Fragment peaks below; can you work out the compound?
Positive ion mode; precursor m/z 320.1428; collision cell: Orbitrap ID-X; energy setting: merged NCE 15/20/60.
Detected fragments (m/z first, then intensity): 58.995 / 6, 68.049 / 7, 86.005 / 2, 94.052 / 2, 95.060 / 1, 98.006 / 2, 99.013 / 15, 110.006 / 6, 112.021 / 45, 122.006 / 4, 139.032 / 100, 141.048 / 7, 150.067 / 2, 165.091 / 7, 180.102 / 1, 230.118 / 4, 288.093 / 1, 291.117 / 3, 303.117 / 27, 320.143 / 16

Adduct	[M+H]+
Formula	C16H21N3O2S
Smiles	COc1ccc(CCNCc2cnc(SC)nc2)cc1OC
